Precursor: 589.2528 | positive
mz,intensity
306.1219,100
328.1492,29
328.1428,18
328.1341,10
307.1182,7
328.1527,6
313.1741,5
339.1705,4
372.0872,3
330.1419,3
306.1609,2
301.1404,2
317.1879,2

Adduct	[2M+Na]+
Formula	C16H17N3O2
Instrument	Bruker timsTOF Pro 2
Collision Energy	40 eV
Ccs	249.8
